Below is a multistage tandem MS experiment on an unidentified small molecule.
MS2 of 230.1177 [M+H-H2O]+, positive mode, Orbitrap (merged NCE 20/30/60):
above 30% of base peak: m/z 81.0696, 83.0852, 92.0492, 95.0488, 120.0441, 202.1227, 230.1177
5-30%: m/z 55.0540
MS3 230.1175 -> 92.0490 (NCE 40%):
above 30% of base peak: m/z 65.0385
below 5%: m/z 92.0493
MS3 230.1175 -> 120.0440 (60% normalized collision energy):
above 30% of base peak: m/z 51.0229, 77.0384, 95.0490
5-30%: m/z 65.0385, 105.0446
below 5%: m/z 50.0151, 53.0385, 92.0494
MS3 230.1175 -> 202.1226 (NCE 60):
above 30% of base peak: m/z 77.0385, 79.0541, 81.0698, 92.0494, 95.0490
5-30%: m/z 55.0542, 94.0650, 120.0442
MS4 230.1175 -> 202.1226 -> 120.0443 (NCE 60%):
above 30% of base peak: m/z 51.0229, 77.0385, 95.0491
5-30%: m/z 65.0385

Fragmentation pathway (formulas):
C14H16NO2+ -(C8H10O2)-> C6H6N+
C14H16NO2+ -(C7H10O)-> C7H6NO+
C14H16NO2+ -(CO)-> C13H16NO+ -(C6H10)-> C7H6NO+
Best-fit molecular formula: C14H17NO3. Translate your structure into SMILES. O=C(O)C1CCCCC1C(=O)Nc1ccccc1.
